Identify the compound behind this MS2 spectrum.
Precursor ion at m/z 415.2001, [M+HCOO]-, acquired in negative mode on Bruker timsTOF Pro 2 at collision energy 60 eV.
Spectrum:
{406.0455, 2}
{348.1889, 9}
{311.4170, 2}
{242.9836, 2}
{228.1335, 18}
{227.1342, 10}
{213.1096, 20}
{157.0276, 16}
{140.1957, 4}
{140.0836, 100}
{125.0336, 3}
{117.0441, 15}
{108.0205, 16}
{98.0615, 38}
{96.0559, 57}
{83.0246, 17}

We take [M+HCOO]-, so the intact neutral weighs 415.2001 - 44.9982 = 370.2019 Da.
Accurate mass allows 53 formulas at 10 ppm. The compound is C20H26N4O3 (+3.8 ppm, 10 rings plus double bonds).
How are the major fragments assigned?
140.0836 C6H10N3O-, loss of C15H17NO4
117.0441 C7H5N2-, loss of C14H22N2O5
98.0615 C5H8NO-, loss of C16H19N3O4
96.0559 C4H6N3-, loss of C17H21NO5
83.0246 C3H3N2O-, loss of C18H24N2O4
Annotated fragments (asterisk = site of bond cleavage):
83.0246 *c1nnc(C)o1
Match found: C20H26N4O3 / C1C(NC(=O)N2CC(C)OC(c3nnc(C)o3)C2)CC1c1ccccc1C
